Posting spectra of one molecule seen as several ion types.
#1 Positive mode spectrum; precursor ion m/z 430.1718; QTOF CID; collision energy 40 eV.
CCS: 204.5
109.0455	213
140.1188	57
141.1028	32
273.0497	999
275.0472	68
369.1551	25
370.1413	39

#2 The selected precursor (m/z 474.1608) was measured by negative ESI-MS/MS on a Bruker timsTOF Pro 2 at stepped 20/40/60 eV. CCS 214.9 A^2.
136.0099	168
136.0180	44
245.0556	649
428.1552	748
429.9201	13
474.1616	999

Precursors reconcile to 429.1645 from 430.1718 as [M+H]+, 429.1626 from 474.1608 as [M+HCOO]-.
formula	C21H24FN5O2S
fragments	from the [M+HCOO]- precursor, 428.1552 C21H23FN5O2S-, 245.0556 C13H10FN2S-
name	[(1-{1-[(4-fluorophenyl)methyl]-3-methyl-1H-thieno[2,3-c]pyrazole-5-carbonyl}piperidin-2-yl)methyl]urea
smiles	Cc1nn(Cc2ccc(F)cc2)c2sc(C(=O)N3CCCCC3CNC(N)=O)cc12
